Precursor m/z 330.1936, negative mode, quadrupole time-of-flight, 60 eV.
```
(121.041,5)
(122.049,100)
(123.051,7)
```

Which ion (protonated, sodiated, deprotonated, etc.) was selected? [M-H]-. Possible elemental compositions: C17H25N5O2 (+0.2 ppm), C9H27ClFN9O (-0.7 ppm), C9H26FN7O5 (+8.9 ppm); 15 CHNOPSFCl formulas within 10 ppm. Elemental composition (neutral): C17H25N5O2. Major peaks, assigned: 121.041 C6H5N2O-. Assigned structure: CCc1nn(C)c(CC)c1CNC(=O)Nc1ccc(OC)nc1C.
